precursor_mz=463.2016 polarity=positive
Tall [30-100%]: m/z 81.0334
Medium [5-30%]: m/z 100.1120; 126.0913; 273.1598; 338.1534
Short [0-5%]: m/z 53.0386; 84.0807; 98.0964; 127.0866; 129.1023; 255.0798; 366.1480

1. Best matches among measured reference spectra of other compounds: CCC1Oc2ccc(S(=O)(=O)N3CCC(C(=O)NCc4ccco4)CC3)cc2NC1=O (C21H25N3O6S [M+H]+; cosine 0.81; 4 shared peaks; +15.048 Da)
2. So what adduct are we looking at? [M+H]+
3. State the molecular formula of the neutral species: C22H30N4O5S
4. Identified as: 1-{[5-(AZEPANE-1-CARBONYL)-1H-PYRROL-3-YL]SULFONYL}-N-[(FURAN-2-YL)METHYL]PIPERIDINE-3-CARBOXAMIDE
5. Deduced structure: O=C(NCc1ccco1)C1CCCN(S(=O)(=O)c2c[nH]c(C(=O)N3CCCCCC3)c2)C1
6. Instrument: Orbitrap ID-X
7. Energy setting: 30% (normalized)
